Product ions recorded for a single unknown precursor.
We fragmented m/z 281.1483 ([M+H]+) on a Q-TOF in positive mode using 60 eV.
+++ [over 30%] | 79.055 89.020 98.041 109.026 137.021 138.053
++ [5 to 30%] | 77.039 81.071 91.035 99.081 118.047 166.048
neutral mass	280.1399
precursor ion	C12H20F3N2O2+
fragments	138.053 C5H7F3N+; 109.026 C4H4F3+; 89.020 C4H3F2+
formula	C12H19F3N2O2
rdbe	3
groups	amide; tertiary amine; pyrrolidine; trifluoromethyl
smiles	C(F)(F)(F)C1CN(CC2CCOCC2)CC1C(N)=O
